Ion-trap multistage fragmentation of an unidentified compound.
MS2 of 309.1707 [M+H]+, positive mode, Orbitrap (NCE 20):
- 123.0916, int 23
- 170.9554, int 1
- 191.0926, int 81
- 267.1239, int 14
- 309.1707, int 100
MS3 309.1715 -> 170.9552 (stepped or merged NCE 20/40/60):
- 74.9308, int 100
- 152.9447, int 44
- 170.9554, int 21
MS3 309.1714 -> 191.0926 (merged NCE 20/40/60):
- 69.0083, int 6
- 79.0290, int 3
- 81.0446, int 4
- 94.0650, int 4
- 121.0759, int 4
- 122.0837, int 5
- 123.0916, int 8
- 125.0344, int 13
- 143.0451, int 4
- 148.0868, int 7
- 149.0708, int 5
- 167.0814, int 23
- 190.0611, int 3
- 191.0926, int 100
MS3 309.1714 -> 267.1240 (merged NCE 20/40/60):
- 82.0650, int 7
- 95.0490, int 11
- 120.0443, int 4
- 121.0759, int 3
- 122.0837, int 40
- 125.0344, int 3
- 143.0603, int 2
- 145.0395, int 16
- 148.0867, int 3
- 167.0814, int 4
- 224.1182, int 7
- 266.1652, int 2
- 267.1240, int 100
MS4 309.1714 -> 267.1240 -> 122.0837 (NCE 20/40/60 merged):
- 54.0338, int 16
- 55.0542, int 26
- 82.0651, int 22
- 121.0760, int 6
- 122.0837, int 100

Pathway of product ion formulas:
C18H21N4O+ -(C9H10)-> C9H11N4O+
C18H21N4O+ -(C3H6)-> C15H15N4O+ -(C8H5N2O)-> C7H10N2+
Formula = C18H20N4O
Smiles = C1CCn2c(-c3nc(CC(C)c4ccccc4)no3)cnc2C1
